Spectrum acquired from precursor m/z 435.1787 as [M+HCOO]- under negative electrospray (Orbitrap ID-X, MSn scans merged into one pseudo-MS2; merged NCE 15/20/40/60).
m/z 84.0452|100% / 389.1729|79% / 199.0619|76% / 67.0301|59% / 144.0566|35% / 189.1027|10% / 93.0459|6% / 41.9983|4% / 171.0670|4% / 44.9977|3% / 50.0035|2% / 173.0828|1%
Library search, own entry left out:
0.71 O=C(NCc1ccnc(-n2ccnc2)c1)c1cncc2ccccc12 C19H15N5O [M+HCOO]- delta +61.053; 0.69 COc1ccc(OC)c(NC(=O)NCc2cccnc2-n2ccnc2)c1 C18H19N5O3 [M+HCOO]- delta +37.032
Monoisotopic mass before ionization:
390.1804
So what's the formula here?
C21H22N6O2
State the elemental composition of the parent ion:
C22H23N6O4-
Neutral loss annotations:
CH2O2 (formic acid from the adduct) to 389.1729
Which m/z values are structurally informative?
41.9983 = cyanate
Compound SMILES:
C1CCC(=O)N1Cc1ccc(NC(=O)NCc2ccc(-n3ccnc3)nc2)cc1
